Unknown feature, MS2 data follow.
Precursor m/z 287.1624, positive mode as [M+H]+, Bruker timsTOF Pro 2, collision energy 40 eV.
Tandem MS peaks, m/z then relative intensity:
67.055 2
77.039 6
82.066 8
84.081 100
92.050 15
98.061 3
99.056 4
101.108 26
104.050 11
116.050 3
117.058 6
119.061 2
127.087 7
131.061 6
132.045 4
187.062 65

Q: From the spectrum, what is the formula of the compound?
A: C14H18N6O
Q: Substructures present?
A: primary amine; urea; benzene ring; pyrrolidine
Q: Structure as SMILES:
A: CC1C(N)CCN1C(=O)Nc1cnn(-c2ccccc2)n1
